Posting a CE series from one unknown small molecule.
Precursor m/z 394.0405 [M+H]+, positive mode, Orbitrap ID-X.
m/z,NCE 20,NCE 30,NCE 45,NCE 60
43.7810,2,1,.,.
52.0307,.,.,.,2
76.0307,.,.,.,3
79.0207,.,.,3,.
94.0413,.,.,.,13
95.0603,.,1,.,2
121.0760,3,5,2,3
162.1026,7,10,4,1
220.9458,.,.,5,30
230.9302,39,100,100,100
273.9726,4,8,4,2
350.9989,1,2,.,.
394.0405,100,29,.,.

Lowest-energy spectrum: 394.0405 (C16H17IN3O+) on top. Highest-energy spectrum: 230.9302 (C7H4IO+) on top.
fragments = 230.9302 C7H4IO+, 162.1026 C9H12N3+
formula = C16H16IN3O
smiles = O=C(c1cccc(I)c1)N1CCN(c2ccccn2)CC1
